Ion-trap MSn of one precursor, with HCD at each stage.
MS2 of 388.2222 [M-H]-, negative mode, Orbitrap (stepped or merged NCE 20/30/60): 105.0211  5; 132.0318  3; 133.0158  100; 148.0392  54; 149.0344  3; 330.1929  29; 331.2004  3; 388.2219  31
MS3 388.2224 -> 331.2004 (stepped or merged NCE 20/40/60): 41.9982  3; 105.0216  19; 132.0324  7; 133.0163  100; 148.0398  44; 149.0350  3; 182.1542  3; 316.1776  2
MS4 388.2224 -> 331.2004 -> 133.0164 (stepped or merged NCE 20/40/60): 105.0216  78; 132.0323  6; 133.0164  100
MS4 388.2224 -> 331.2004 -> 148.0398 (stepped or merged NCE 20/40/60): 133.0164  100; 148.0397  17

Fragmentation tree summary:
C21H30N3O4- -(C2H3NO)-> C19H27N2O3- -(C11H21NO)-> C8H6NO2-
Formula: C21H31N3O4
Smiles: c1(OC)cc(C=NNC(=O)C2CCC(C(C)(C)C)CC2)ccc1OCC(N)=O
